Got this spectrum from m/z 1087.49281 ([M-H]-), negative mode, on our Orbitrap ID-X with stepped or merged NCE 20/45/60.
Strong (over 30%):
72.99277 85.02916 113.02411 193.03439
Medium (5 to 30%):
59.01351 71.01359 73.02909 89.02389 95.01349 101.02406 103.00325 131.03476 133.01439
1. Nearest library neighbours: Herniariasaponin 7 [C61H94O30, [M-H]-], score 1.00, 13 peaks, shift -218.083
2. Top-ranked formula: C52H80O24
3. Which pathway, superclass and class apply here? Terpenoids / Triterpenoids
4. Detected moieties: carboxylic acid; ester; alcohol; glycoside
5. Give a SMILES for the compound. CC1OC(OC2C(OC(=O)C34CCC(C)(C)CC3C3=CCC5C6(C)CC(O)C(OC7OC(C(=O)O)C(O)C(O)C7O)C(C)(C(=O)O)C6CCC5(C)C3(C)CC4)OCC(O)C2O)C(O)C(O)C1OC1OCC(O)C(O)C1O
6. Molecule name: 3-GluA-28-Xyl(1-4)Rha(1-2)Ara Medicagenic acid (NMR)
7. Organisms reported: Medicago truncatula, Medicago sativa, Medicago citrina
